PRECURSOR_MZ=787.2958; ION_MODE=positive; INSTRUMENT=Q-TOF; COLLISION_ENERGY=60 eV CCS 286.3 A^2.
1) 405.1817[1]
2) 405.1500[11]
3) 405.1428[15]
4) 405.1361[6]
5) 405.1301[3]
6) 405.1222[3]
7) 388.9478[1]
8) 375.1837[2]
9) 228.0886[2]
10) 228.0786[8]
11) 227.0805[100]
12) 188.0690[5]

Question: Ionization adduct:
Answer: [2M+Na]+
Question: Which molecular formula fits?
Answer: C21H22N2O5
Question: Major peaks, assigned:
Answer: 405.1428 C21H22N2NaO5+; 228.0786 C15H11NNa+; 227.0805 C13H11N2O2+; 188.0690 C9H11NNaO2+
Question: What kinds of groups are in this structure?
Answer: carboxylic acid, amide, methoxy, benzene ring
Question: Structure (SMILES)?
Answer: COc1ccc(C(CC(=O)O)NC(=O)c2ccc3c(c2)CCN3C(C)=O)cc1
